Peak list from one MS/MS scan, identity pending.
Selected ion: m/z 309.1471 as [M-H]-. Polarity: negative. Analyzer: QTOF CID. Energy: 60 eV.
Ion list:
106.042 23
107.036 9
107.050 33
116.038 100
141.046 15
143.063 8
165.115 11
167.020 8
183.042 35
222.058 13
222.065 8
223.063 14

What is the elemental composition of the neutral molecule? C16H18N6O
Which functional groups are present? amide; tertiary amine; benzene ring; piperazine; imidazole; pyrazole
Q: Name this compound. 5-[3-(1H-imidazol-2-yl)-4-methylpiperazine-1-carbonyl]-1H-indazole
Give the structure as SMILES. CN1CCN(C(=O)c2ccc3[nH]ncc3c2)CC1c1ncc[nH]1
